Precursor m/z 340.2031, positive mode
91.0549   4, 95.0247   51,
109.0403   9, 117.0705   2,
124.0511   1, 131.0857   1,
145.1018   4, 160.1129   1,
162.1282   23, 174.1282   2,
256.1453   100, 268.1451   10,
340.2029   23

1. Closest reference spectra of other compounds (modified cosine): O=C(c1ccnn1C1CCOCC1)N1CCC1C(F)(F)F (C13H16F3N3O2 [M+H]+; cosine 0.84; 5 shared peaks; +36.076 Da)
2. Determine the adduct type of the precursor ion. [M+H]+
3. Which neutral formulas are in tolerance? C20H25N3O2 (+3.4 ppm), C10H23F2N9O2 (+4.6 ppm), C12H29N5O4S (+5.3 ppm), C15H26ClN7 (+5.9 ppm), C17H29N3O2S (-6.6 ppm); 28 CHNOPSFCl formulas within 10 ppm
4. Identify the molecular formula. C20H25N3O2
5. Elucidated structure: O=C(c1ccnn1C1CCOCC1)N1CCC(Cc2ccccc2)C1
6. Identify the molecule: 5-(3-benzylpyrrolidine-1-carbonyl)-1-(oxan-4-yl)-1H-pyrazole
7. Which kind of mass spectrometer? Bruker timsTOF Pro 2
8. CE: stepped 20/40/60 eV
9. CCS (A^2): 183.7
